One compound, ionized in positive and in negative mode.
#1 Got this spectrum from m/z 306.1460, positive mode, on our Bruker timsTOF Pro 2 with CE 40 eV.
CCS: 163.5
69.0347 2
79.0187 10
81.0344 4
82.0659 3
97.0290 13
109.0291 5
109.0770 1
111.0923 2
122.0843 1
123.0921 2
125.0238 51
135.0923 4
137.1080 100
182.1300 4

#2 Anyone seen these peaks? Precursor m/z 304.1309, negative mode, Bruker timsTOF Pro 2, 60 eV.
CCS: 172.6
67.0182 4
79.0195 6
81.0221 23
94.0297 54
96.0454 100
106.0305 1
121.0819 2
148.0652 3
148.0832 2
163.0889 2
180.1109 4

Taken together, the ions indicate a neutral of 305.1387 from 306.1460 as [M+H]+; 305.1382 from 304.1309 as [M-H]-.
FORMULA: C15H19N3O4
FRAGMENTS: from the [M-H]- precursor, 96.0454 C5H6NO-, 94.0297 C5H4NO-, 79.0195 C5H3O-, 67.0182 C4H3O-
SMILES: Cc1nn(C)c(C)c1C(C)C(=O)NCc1ccc(C(=O)O)o1
